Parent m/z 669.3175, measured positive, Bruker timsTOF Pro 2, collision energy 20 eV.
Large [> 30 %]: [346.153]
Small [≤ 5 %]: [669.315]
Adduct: [2M+Na]+
Neutral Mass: 323.1634
Formula: C19H21N3O2
